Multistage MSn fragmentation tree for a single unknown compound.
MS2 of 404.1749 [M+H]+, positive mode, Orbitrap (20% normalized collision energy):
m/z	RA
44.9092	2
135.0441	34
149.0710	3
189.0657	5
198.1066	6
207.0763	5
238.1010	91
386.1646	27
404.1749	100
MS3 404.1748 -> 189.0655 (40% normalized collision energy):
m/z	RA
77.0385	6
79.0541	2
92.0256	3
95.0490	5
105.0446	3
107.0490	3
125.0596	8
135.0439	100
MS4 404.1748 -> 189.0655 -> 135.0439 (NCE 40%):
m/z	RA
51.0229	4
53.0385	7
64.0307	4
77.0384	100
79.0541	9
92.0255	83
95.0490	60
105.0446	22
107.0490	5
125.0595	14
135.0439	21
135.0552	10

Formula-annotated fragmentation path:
C19H26N5O3S+ -(C9H17N3OS)-> C10H9N2O2+ -(C2H2N2)-> C8H7O2+
{"formula": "C19H25N5O3S", "smiles": "COc1ccc(C(=O)NNC(=O)CSc2nnc(C3CCCCC3)n2C)cc1", "name": "2-[(5-cyclohexyl-4-methyl-4H-1,2,4-triazol-3-yl)sulfanyl]-N'-(4-methoxybenzoyl)acetohydrazide"}
